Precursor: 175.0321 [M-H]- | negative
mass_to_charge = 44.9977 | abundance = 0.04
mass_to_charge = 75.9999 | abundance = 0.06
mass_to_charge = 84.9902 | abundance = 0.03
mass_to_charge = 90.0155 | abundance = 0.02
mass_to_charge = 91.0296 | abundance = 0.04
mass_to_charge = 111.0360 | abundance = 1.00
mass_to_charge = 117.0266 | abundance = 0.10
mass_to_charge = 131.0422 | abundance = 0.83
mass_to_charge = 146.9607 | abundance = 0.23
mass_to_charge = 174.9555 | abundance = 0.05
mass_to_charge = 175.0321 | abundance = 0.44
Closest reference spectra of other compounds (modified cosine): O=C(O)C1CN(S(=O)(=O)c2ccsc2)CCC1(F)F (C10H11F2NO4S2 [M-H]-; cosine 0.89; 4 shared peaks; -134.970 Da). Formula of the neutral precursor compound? C6H6F2N2O2. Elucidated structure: O=C(O)Cn1ccc(C(F)F)n1. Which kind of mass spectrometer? Orbitrap ID-X. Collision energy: NCE 15.
